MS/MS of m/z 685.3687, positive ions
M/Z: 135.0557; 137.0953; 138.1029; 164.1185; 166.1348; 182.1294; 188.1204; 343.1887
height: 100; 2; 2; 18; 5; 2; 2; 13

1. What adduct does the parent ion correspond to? [2M+H]+
2. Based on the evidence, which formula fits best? C17H22N6O2
3. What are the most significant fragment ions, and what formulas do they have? 343.1887 C17H23N6O2+, 166.1348 C9H16N3+, 164.1185 C9H14N3+, 135.0557 C7H7N2O+
4. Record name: N-[1-(1-ethyl-1H-pyrazol-5-yl)-2-oxopiperidin-3-yl]-6-(methylamino)pyridine-3-carboxamide
5. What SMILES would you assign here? CCn1nccc1N1CCCC(NC(=O)c2ccc(NC)nc2)C1=O
6. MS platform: Bruker timsTOF Pro 2
7. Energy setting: 60 eV
8. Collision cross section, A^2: 257.9
